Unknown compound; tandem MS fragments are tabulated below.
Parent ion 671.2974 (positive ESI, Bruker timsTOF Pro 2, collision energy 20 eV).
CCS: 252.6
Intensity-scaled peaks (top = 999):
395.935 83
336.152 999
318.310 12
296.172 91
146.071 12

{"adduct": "[2M+H]+", "formula": "C17H19F2N3O2", "name": "2-(3,4-difluorophenyl)-4-[1-(propan-2-yl)-1H-pyrazole-4-carbonyl]morpholine", "smiles": "CC(C)n1cc(C(=O)N2CCOC(c3ccc(F)c(F)c3)C2)cn1"}
